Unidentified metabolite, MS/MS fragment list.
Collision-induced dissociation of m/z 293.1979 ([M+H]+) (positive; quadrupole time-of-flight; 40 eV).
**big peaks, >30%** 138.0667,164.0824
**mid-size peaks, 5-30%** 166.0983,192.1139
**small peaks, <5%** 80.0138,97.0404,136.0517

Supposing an [M+H]+ ion, M works out to 293.1979 - 1.0073 = 292.1906 Da.
Elemental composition C15H24N4O2 (+2.4 ppm, RDBE 6), picked from 10 formulas within 10 ppm.
Can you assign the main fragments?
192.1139 C10H14N3O+, loss of C5H11NO
166.0983 C8H12N3O+, loss of C7H13NO
164.0824 C8H10N3O+, loss of C7H15NO
138.0667 C6H8N3O+, loss of C9H17NO
136.0517 C6H6N3O+, loss of C9H19NO
97.0404 C4H5N2O+, loss of C11H20N2O
80.0138 C4H2NO+, loss of C11H23N3O
Candidate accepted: CCOc1ccc(N2CCN(CCOC3CC3)CC2)nn1, C15H24N4O2.
